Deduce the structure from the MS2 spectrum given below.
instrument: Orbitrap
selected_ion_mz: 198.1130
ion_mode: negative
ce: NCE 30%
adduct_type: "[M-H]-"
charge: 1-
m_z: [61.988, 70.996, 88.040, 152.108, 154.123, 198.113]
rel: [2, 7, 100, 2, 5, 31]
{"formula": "C10H17NO3", "smiles": "CC(NC(=O)C1CCCCC1)C(=O)O"}
